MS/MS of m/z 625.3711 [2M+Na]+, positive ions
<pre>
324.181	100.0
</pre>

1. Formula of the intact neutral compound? C16H23N5O
2. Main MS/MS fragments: 324.181 C16H23N5NaO+
3. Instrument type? Bruker timsTOF Pro 2
4. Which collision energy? 40 eV
5. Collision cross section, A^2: 268.6
